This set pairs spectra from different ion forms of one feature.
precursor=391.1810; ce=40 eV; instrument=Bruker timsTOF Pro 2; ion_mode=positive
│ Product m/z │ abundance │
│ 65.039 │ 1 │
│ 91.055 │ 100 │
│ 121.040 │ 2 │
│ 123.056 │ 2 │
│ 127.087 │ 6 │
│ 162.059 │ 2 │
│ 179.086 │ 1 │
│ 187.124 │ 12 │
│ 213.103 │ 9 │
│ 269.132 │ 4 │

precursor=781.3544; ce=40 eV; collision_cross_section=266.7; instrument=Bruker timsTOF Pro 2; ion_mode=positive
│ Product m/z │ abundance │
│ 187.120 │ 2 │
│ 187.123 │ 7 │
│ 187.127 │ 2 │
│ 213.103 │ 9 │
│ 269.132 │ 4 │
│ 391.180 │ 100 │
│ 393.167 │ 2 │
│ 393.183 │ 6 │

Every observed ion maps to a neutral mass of 390.1737 from 391.1810 as [M+H]+, 390.1736 from 781.3544 as [2M+H]+.
1. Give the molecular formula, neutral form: C19H26N4O3S
2. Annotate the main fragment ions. from the [2M+H]+ precursor, 391.180 C19H27N4O3S+; 213.103 C13H13N2O+; 187.123 C12H15N2+
3. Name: 1-benzyl-5-ethyl-N-{[(2R)-1-methanesulfonylpyrrolidin-2-yl]methyl}-1H-pyrazole-4-carboxamide
4. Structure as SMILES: C(=O)(NCC1CCCN1S(C)(=O)=O)c1cnn(Cc2ccccc2)c1CC
